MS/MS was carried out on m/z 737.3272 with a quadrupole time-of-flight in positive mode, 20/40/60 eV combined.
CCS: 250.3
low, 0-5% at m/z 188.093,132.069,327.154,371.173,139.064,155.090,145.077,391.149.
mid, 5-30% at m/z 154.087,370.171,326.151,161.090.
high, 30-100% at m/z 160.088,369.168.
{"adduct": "[2M+H]+", "formula": "C18H20N6O3", "fragments": "369.168 C18H21N6O3+; 188.093 C9H10N5+; 154.087 C8H12NO2+", "smiles": "COc1ccc(OC)c(NC(=O)CNc2cccc(-n3nnnc3C)c2)c1", "name": "N-(2,5-dimethoxyphenyl)-2-{[3-(5-methyl-1H-1,2,3,4-tetrazol-1-yl)phenyl]amino}acetamide"}
